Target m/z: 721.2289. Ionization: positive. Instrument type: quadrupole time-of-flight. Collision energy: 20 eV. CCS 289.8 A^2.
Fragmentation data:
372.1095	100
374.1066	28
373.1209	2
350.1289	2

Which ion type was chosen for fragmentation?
[2M+Na]+
What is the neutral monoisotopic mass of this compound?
349.1193
Which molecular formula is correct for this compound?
C17H20ClN3O3
